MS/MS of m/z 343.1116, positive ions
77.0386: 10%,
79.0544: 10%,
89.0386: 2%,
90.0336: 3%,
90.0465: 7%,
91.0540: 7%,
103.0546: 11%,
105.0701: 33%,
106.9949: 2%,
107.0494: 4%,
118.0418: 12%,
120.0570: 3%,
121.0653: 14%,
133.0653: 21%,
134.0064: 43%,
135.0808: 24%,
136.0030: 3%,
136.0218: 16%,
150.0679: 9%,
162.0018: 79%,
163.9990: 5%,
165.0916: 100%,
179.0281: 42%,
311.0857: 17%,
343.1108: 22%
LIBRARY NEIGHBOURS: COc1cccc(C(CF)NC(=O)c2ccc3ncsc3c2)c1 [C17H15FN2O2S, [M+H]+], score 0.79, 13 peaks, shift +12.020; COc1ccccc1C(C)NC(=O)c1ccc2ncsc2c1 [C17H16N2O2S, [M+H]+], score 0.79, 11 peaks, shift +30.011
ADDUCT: [M+H]+
NEUTRAL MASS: 342.1038
CANDIDATE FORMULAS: C18H18N2O3S (+1.5 ppm), C15H22ClF3OS (+3.3 ppm), C16H17F3N2OS (+8.6 ppm); 89 CHNOPSFCl formulas within 10 ppm
FORMULA: C18H18N2O3S
NAME: N-[2-methoxy-1-(3-methoxyphenyl)ethyl]-1,3-benzothiazole-6-carboxamide
SMILES: COCC(NC(=O)c1ccc2ncsc2c1)c1cccc(OC)c1
INSTRUMENT: Bruker timsTOF Pro 2
COLLISION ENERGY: 20/40/60 eV combined
CCS: 184.4
